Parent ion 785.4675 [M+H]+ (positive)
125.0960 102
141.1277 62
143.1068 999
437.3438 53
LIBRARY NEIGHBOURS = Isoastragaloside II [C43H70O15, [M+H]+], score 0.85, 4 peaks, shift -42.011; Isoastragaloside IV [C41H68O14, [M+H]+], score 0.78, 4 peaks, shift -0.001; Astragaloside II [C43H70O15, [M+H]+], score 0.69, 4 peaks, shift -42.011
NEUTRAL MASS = 784.4609
FORMULA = C41H68O14
NAME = Astragaloside III
SMILES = CC(C)(O)C1CCC(C)(C2C(O)CC3(C)C4CC(O)C5C(C)(C)C(OC6OCC(O)C(O)C6OC6OC(CO)C(O)C(O)C6O)CCC56CC46CCC23C)O1
INSTRUMENT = Orbitrap ID-X
COLLISION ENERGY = NCE 15%
